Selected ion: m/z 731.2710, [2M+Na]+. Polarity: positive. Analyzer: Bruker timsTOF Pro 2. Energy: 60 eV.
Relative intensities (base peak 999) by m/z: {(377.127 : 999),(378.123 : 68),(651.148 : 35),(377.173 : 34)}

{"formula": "C17H20F2N2O4", "rdbe": "8"}
